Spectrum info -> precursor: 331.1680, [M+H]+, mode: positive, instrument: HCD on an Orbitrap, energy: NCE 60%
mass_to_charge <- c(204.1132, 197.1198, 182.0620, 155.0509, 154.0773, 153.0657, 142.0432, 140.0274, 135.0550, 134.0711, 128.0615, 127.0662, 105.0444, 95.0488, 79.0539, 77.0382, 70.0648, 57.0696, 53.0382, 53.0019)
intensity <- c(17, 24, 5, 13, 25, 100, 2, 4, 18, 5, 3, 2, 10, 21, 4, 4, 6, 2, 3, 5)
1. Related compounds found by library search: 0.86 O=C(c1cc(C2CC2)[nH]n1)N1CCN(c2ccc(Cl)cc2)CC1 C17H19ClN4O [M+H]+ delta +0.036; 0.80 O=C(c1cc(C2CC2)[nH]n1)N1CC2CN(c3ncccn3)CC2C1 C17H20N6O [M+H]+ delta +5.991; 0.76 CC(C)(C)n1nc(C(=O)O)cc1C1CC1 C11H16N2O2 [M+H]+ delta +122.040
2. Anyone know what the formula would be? C16H19FN6O
3. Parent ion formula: C16H20FN6O+
4. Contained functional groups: amide; piperazine; pyrazole; pyrimidine; aryl fluoride
5. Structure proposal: Cc1ncnc(N2CCN(C(=O)c3cc(C4CC4)[nH]n3)CC2)c1F
